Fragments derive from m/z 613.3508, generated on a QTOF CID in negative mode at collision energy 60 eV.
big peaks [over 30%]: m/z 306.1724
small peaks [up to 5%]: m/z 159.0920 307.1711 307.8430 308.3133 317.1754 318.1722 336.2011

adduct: [2M-H]-
formula: C18H21N5
fragments: 306.1724 C18H20N5-
smiles: Nc1cc(CN2CCC(c3nc4ccccc4[nH]3)CC2)ccn1
